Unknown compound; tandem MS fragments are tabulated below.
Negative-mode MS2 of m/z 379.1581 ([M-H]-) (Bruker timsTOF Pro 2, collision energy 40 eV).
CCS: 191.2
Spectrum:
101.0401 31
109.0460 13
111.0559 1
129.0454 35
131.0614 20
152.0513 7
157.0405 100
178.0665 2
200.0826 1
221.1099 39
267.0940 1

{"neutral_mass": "380.1649", "precursor_ion": "C21H20FN4O2-", "fragments": "221.1099 C12H14FN2O-, 157.0405 C9H5N2O-, 129.0454 C8H5N2-", "formula": "C21H21FN4O2", "groups": "amide; benzene ring; piperazine; pyrazole; aryl fluoride", "smiles": "Cc1ccc(C(=O)N2CCN(C(=O)Cc3n[nH]c4ccccc34)CC2)cc1F"}
